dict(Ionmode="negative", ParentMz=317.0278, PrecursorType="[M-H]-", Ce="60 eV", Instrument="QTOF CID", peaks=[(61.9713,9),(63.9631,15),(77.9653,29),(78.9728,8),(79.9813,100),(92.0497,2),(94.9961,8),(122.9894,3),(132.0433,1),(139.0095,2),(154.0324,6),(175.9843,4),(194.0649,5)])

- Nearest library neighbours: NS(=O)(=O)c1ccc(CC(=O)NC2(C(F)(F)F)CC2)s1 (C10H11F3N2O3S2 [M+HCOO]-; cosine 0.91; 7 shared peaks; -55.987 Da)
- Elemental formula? C11H14N2O5S2
- Assign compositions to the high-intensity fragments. 194.0649 C10H12NOS-; 154.0324 C7H8NOS-; 94.9961 C5H3S-; 79.9813 H2NO2S-; 78.9728 HNO2S-; 77.9653 NO2S-; 63.9631 O2S-; 61.9713 NOS-
- Structure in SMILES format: c1(C(=O)N2CCCC2C(=O)O)cc(S(N)(=O)=O)c(C)s1
- Title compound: 1-(5-methyl-4-sulfamoylthiophene-2-carbonyl)pyrrolidine-2-carboxylic acid
